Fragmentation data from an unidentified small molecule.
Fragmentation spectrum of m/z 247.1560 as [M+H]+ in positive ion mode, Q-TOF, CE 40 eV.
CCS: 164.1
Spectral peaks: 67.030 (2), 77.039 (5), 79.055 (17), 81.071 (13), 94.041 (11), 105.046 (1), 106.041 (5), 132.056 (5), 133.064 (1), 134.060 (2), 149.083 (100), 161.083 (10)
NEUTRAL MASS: 246.1481
PRECURSOR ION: C13H19N4O+
FRAGMENTS: 161.083 C8H9N4+, 149.083 C7H9N4+, 81.071 C6H9+, 79.055 C6H7+, 77.039 C6H5+
FORMULA: C13H18N4O
RDBE: 7
GROUPS: alcohol; nitrile; pyrimidine
SMILES: CCc1nc(C#N)cc(NC(C)C2(CO)CC2)n1
